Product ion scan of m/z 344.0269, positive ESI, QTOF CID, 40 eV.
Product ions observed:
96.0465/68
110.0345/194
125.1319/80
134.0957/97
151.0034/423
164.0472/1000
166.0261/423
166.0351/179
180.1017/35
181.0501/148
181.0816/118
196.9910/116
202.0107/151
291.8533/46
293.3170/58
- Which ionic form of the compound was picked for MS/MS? [M+H]+
- Top-ranked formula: C13H13NO6S2
- Annotated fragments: 196.9910 C8H5O4S+, 181.0501 C9H9O4+, 166.0261 C8H6O4+
- Identify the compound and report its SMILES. COc1cc(S(=O)(=O)Nc2ccsc2)cc(C(=O)O)c1OC
